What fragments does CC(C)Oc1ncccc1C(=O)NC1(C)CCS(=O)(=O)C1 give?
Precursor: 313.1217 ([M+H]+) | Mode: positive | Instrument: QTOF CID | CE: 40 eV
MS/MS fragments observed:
mz,intensity,formula
122.0244,100,C6H4NO2+
94.0296,12,C5H4NO+
121.0402,11,C6H5N2O+
164.0709,3,C9H10NO2+
150.0790,2,C8H10N2O+
